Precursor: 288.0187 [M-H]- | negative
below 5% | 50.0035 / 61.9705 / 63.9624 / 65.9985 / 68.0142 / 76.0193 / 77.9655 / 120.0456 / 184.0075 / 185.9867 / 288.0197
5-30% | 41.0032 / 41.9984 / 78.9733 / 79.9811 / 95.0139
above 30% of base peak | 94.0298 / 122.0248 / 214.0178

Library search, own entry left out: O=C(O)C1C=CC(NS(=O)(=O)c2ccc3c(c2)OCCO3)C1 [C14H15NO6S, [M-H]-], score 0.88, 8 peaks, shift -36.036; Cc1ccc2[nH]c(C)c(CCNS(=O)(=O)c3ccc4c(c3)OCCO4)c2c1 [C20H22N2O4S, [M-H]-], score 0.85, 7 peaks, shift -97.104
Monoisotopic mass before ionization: 289.0256
Formula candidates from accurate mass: C14H3F4N3 (-1.2 ppm), C10H11NO7S (+1.2 ppm), C11H4FN5O4 (+4.3 ppm); 25 CHNOPSFCl formulas within 5 ppm
Give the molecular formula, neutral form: C10H11NO7S
Annotate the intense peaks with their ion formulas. 214.0178 C8H8NO4S-; 185.9867 C6H4NO4S-; 79.9811 H2NO2S-; 78.9733 HNO2S-; 61.9705 NOS-; 41.9984 CNO-; 41.0032 C2HO-
Identify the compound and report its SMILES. O=C(O)CONS(=O)(=O)c1ccc2c(c1)OCCO2
Instrument: Orbitrap ID-X, MSn scans merged into one pseudo-MS2
Collision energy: stepped or merged NCE 15/20/40/60
